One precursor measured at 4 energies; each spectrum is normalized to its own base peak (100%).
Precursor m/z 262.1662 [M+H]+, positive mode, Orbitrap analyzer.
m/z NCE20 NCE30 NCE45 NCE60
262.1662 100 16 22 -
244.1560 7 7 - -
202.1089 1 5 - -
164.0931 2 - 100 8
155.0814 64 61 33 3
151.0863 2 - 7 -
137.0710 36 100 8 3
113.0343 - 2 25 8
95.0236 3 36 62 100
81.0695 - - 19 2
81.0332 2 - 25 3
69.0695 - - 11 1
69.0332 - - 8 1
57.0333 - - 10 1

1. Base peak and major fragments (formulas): 164.0931 C7H10N5+; 137.0710 C7H9N2O+
2. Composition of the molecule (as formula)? C13H19N5O
3. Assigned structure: CCc1nn(C)cc1NC(=O)c1ccn(C(C)C)n1
